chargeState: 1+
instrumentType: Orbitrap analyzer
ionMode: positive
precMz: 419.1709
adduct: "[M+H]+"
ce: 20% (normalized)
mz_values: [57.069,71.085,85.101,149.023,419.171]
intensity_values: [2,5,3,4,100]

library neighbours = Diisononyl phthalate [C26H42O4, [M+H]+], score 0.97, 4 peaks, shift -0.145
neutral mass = 418.1641
candidate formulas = C20H26ClF3N2O2 (+0.3 ppm), C15H23F5N4O4 (-0.8 ppm), C23H22N4O4 (-1.2 ppm), C16H28F2O10 (-3.4 ppm), C24H18N8 (-4.4 ppm); 77 CHNOPSFCl formulas within 5 ppm
formula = C23H22N4O4
smiles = COc1cc(C(=O)Nc2ccc(-c3cn4ccc(C)nc4n3)cc2)cc(OC)c1OC
